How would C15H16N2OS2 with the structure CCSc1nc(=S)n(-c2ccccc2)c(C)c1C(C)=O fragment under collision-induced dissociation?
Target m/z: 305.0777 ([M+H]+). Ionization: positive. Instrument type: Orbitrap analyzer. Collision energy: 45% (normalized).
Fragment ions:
m/z: 305.0778 Int.: 755 (C15H17N2OS2+)
m/z: 277.0466 Int.: 875 (C13H13N2OS2+)
m/z: 259.0357 Int.: 999 (C13H11N2S2+)
m/z: 243.0585 Int.: 232 (C13H11N2OS+)
m/z: 212.0198 Int.: 393 (C9H10NOS2+)
m/z: 200.0527 Int.: 896
m/z: 184.0756 Int.: 240
m/z: 176.0528 Int.: 972
m/z: 170.0092 Int.: 289 (C7H8NS2+)
m/z: 165.9779 Int.: 231 (C7H4NS2+)
m/z: 136.0214 Int.: 243
m/z: 118.0650 Int.: 847
m/z: 108.0442 Int.: 344
m/z: 104.9826 Int.: 266
m/z: 100.0213 Int.: 507
m/z: 43.0178 Int.: 550 (C2H3O+)
